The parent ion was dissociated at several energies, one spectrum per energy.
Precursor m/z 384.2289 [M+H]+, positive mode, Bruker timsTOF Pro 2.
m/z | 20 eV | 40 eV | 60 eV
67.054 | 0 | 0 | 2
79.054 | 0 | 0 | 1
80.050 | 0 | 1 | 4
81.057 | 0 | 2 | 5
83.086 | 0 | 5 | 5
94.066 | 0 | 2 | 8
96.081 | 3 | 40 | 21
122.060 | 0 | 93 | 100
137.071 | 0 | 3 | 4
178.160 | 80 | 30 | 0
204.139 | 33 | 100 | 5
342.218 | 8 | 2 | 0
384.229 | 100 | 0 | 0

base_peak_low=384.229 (C22H30N3O3+); base_peak_high=122.060 (C7H8NO+)
What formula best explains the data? C22H29N3O3. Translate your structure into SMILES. COc1cc(NC(=O)c2cc(C)n(C3CCCCC3)c2C)ccc1NC(C)=O. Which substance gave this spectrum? 1-cyclohexyl-N-(4-acetamido-3-methoxyphenyl)-2,5-dimethyl-1H-pyrrole-3-carboxamide.
